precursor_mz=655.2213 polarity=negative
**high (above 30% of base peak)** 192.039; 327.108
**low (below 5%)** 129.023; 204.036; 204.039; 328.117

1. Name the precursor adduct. [2M-H]-
2. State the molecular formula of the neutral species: C14H15F3N4O2
3. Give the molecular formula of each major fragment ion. 192.039 C6H5F3N3O-
4. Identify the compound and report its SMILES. Cc1cc(C)c(CNC(=O)Cn2ccc(C(F)(F)F)n2)c(=O)[nH]1
5. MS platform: Bruker timsTOF Pro 2
6. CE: 20/40/60 eV combined
7. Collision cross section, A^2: 241.3
